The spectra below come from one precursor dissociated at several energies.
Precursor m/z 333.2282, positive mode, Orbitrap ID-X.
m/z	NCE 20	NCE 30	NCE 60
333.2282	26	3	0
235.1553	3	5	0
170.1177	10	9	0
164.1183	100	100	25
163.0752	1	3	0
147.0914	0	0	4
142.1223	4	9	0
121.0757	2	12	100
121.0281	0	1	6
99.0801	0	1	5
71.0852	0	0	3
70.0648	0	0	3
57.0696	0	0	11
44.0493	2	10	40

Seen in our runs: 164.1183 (C9H14N3+) tops the low-energy scan, 121.0757 (C7H9N2+) tops the high-energy scan.
{"adduct": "[M+H]+", "fragments": "164.1183 C9H14N3+; 121.0757 C7H9N2+; 57.0696 C4H9+; 44.0493 C2H6N+", "formula": "C18H28N4O2", "smiles": "CC(NC(=O)CC(C)(C)C)C(=O)N1CCN(c2ccccn2)CC1", "name": "3,3-DIMETHYL-N-{1-OXO-1-[4-(PYRIDIN-2-YL)PIPERAZIN-1-YL]PROPAN-2-YL}BUTANAMIDE"}
